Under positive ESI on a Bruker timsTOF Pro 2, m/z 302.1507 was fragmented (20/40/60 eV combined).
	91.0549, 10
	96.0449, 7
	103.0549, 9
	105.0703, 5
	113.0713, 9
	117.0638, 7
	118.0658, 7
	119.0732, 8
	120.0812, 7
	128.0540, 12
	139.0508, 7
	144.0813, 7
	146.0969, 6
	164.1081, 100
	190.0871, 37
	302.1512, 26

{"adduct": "[M+H]+", "neutral_mass": "301.1426", "formula": "C16H19N3O3", "fragments": "190.0871 C11H12NO2+; 164.1081 C10H14NO+; 113.0713 C5H9N2O+; 103.0549 C8H7+; 91.0549 C7H7+", "groups": "urea, benzene ring, morpholine", "smiles": "Cc1conc1CNC(=O)N1CCOC(c2ccccc2)C1", "name": "N-[(4-methyl-1,2-oxazol-3-yl)methyl]-2-phenylmorpholine-4-carboxamide"}
